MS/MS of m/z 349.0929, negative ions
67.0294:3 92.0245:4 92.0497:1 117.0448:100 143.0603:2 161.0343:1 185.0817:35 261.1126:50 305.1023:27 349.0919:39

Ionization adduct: [M-H]-. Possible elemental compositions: C11H25ClFN2O3PS (+1.6 ppm), C10H24ClFN4O2S2 (-3.3 ppm), C18H14N4O4 (-3.8 ppm); 54 CHNOPSFCl formulas within 5 ppm. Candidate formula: C18H14N4O4. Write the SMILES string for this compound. O=C(O)c1cccc(Nc2ccnc(Nc3cccc(C(=O)O)c3)n2)c1. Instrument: Orbitrap ID-X. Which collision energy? merged NCE 20/30/60.
